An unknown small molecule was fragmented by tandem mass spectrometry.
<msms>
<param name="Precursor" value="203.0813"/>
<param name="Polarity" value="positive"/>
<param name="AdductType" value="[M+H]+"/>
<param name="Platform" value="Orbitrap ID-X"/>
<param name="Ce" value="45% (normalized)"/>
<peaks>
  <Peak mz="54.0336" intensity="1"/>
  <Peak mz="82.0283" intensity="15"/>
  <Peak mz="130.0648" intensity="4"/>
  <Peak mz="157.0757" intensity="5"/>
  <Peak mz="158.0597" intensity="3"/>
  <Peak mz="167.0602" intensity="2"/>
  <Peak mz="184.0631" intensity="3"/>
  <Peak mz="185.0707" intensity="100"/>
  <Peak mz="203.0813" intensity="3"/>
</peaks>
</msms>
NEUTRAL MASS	202.0742
PRECURSOR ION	C11H11N2O2+
FRAGMENTS	185.0707 C11H9N2O+; 158.0597 C10H8NO+; 157.0757 C10H9N2+
NEUTRAL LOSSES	H2O (water) to 185.0707
FORMULA	C11H10N2O2
RDBE	8
CLASS	Benzodiazines
NP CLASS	Alkaloids / Anthranilic acid alkaloids / Quinazoline alkaloids
GROUPS	alcohol, benzene ring, pyrimidine
SMILES	O=c1c2ccccc2nc2n1CCC2O
NAME	Vasicinone
REPORTED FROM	Justicia adhatoda, Peganum harmala, among others
